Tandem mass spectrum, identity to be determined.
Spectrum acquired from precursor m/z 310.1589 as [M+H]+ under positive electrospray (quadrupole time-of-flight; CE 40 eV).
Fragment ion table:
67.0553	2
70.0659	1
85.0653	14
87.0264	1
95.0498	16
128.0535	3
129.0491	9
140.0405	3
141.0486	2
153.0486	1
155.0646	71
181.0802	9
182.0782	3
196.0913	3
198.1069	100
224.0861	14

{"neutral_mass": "309.1511", "precursor_ion": "C15H24N3O2S+", "fragments": "224.0861 C10H14N3OS+, 198.1069 C9H16N3S+, 196.0913 C9H14N3S+, 181.0802 C9H13N2S+, 155.0646 C7H11N2S+, 129.0491 C5H9N2S+, 95.0498 C6H7O+, 85.0653 C5H9O+", "formula": "C15H23N3O2S", "rdbe": "6", "groups": "amide, alcohol, aniline nitrogen, piperazine, thiazole", "smiles": "CCc1cnc(N2CCN(C(=O)C3(O)CCCC3)CC2)s1"}
